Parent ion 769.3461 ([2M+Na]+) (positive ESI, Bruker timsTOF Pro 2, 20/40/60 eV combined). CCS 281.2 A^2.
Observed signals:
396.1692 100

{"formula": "C23H23N3O2", "fragments": "396.1692 C23H23N3NaO2+"}
